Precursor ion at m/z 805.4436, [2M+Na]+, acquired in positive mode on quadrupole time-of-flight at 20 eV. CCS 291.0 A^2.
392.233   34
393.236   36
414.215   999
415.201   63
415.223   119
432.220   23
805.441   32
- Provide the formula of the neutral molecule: C24H29N3O2
- Fragmentation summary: 414.215 C24H29N3NaO2+
